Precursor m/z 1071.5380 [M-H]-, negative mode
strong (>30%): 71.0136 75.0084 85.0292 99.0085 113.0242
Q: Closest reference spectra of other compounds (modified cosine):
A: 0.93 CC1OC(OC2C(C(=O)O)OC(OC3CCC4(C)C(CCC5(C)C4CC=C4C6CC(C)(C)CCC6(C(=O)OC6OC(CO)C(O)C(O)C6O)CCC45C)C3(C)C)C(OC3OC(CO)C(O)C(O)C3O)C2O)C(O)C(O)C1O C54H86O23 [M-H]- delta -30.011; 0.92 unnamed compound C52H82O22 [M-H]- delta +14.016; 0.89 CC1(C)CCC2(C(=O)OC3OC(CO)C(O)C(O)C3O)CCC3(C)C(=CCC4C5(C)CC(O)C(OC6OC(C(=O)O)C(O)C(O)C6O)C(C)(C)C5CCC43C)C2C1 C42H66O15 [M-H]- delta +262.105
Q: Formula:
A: C53H84O22
Q: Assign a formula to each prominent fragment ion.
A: 113.0242 C5H5O3-; 99.0085 C4H3O3-; 85.0292 C4H5O2-; 75.0084 C2H3O3-; 71.0136 C3H3O2-
Q: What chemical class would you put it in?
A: Prenol lipids / Terpene glycosides
Q: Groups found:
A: carboxylic acid; ester; alcohol; glycoside
Q: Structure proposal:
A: CC1OC(OC2C(O)COC(OC3C(OC4CCC5(C)C(CCC6(C)C5CC=C5C7CC(C)(C)CCC7(C(=O)OC7OC(CO)C(O)C(O)C7O)CCC56C)C4(C)C)OC(C(=O)O)C(O)C3O)C2O)C(O)C(O)C1O
Q: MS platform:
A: Orbitrap ID-X
Q: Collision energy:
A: 45% (normalized)
